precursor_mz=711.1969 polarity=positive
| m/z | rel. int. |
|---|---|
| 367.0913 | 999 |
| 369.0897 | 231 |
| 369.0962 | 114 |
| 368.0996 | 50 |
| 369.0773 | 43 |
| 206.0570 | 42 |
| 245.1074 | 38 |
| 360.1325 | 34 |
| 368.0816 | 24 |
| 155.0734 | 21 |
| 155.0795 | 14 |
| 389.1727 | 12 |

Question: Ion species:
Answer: [2M+Na]+
Question: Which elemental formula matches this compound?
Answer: C17H17ClN4O2
Question: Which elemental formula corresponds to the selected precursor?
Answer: C34H34Cl2N8NaO4+
Question: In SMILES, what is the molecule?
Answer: O=C(Cn1cccn1)N1CCC(c2nc3cc(Cl)ccc3o2)CC1
Question: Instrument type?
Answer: Bruker timsTOF Pro 2
Question: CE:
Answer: 60 eV
Question: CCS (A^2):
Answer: 251.3
